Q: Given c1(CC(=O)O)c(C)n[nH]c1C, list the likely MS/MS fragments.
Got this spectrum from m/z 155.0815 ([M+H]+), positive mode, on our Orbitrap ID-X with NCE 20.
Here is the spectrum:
Low abundance [up to 5%]: 69.0446; 83.0602; 111.0915; 137.0710 | Less abundant [5 to 30%]: 95.0239; 113.0344 | Abundant [over 30%]: 109.0760; 155.0814
